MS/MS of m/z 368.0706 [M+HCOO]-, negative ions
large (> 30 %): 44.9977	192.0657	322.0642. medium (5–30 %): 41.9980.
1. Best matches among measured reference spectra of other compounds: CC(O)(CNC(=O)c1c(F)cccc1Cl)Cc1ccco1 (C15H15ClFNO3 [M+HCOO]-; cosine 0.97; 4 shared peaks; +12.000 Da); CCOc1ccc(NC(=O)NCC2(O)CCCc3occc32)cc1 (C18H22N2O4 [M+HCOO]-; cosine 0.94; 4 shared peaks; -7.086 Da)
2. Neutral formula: C16H15ClFNO3
3. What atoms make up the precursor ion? C17H16ClFNO5-
4. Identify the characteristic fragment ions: 41.9980 = cyanate
5. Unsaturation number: 9
6. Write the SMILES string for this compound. O=C(NCC1(O)CCCc2occc21)c1c(F)cccc1Cl
7. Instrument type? Orbitrap ID-X
8. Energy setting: NCE 15%
